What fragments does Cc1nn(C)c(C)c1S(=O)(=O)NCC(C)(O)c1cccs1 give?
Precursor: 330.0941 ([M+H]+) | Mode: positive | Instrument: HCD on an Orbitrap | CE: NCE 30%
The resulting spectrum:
m/z	Rel. Int.	annotation
312.0836	0.20	C13H18N3O2S2+
202.0646	0.07	C7H12N3O2S+
175.0537	0.13	C6H11N2O2S+
173.0380	1.00	C6H9N2O2S+
139.0450	0.30	C7H9NS+
138.0372	0.17	C7H8NS+
111.0916	0.04	C6H11N2+
110.0838	0.09	C6H10N2+
